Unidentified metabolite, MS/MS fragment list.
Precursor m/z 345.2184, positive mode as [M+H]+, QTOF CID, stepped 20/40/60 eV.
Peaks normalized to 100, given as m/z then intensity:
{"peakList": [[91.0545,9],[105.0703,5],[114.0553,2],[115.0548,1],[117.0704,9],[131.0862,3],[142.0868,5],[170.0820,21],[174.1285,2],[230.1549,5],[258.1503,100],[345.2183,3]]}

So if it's [M+H]+, the molecule itself is 345.2184 - 1.0073 = 344.2111 Da.
For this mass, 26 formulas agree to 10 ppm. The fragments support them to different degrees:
C15H31F3N2OS +0.6 ppm, 75%
C13H28N8OS +1.3 ppm, 79%
C20H28N2O3 +3.3 ppm, 100%
C14H29N6O2P +6.3 ppm, 86%
C13H25FN8O2 +7.8 ppm, 86%
The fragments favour C20H28N2O3 (+3.3 ppm; RDBE 8).
Observed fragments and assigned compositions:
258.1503 C16H20NO2+, loss of morpholine (C4H9NO)
230.1549 C15H20NO+, loss of C5H9NO2
170.0820 C8H12NO3+, loss of C12H17N
142.0868 C7H12NO2+, loss of C13H17NO
117.0704 C9H9+, loss of C11H20N2O3
105.0703 C8H9+, loss of C12H20N2O3
91.0545 C7H7+, loss of C13H22N2O3; benzyl/tropylium
Fragmentation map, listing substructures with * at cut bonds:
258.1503 *C(=O)CCC(=O)N1CCCC(c2ccccc2)CC1
230.1549 *CCC(=O)N1CCCC(c2ccccc2)CC1
170.0820 *C(=O)CCC(=O)N1CCOCC1
142.0868 *CCC(=O)N1CCOCC1
The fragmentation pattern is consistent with C1COCCN1C(=O)CCC(=O)N1CCCC(c2ccccc2)CC1, formula C20H28N2O3.
